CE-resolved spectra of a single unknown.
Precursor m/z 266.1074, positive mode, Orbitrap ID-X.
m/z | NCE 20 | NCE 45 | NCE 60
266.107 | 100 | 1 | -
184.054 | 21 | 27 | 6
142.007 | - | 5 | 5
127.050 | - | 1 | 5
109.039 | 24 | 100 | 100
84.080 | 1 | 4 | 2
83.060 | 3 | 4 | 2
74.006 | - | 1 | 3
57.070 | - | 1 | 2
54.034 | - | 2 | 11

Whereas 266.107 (C11H16N5OS+) is the most intense fragment under gentle conditions, 109.039 (C5H5N2O+) prevails under harsh ones.
1. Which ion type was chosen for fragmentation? [M+H]+
2. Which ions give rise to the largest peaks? 184.054 C7H10N3OS+, 109.039 C5H5N2O+
3. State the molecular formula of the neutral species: C11H15N5OS
4. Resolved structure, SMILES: CC(C)Cc1nnc(NC(=O)c2ccnn2C)s1
